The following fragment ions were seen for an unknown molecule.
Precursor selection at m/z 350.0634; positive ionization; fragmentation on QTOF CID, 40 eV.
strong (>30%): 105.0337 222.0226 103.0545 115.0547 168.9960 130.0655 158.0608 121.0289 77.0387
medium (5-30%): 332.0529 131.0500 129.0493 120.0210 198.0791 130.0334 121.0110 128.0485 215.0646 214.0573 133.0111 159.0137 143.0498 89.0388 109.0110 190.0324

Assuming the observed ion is [M+H]+, M is 350.0634 - 1.0073 = 349.0561 Da.
Formula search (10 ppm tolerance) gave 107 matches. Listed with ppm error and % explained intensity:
C15H15N3O3S2 +1.8 ppm, 100%
C10H10F3N7O2S -2.2 ppm, 100%
C13H17FNO5PS +3.5 ppm, 100%
Result: C15H15N3O3S2 (+1.8 ppm, RDBE 10). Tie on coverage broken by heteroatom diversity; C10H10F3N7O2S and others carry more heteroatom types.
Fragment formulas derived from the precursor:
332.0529 C15H14N3O2S2+, loss of water (H2O)
222.0226 C10H8NO3S+, loss of C5H8N2S
215.0646 C12H11N2S+, loss of C3H5NO3S
168.9960 C7H5O3S+, loss of C8H11N3S
130.0334 C5H8NOS+, loss of C10H8N2O2S
129.0493 C5H9N2S+, loss of C10H7NO3S
105.0337 C7H5O+, loss of C8H11N3O2S2; benzoyl
89.0388 C7H5+, loss of C8H11N3O3S2
77.0387 C6H5+, loss of C9H11N3O3S2; phenyl
Note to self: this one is C#CCNS(=O)(=O)c1cccc(C(=O)Nc2nc(C)c(C)s2)c1, C15H15N3O3S2.
